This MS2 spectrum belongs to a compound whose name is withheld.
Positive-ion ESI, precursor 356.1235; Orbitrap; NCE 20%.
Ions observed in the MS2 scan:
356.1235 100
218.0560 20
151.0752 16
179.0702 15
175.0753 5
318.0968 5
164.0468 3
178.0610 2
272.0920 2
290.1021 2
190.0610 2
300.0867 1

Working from [M+H]+: M = 356.1235 - 1.0073 = 355.1162 Da.
Got 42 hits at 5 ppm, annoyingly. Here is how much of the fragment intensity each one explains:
C13H18ClN7O3 +0.7 ppm, 94%
C12H18N7O4P +1.2 ppm, 94%
C18H17N3O5 -1.7 ppm, 94%
C11H17N9O3S -3.6 ppm, 94%
Parsimony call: C18H17N3O5 (-1.7 ppm, RDBE 12) beats C13H18ClN7O3, which covers the fragments equally but needs more heteroatom kinds.
Reading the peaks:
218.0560 C10H8N3O3+, loss of C8H10O2
179.0702 C10H11O3+, loss of C8H7N3O2
164.0468 C9H8O3+, loss of C9H10N3O2
151.0752 C9H11O2+, loss of C9H7N3O3
Portions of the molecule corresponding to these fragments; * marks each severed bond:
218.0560 *C(=O)Cn1cccc(-c2nc(C)no2)c1=O
179.0702 *CC(=O)c1cc(OC)ccc1OC
164.0468 *C(=O)c1cc(OC)ccc1OC
Structure: COc1ccc(OC)c(C(=O)Cn2cccc(-c3nc(C)no3)c2=O)c1 (C18H17N3O5).
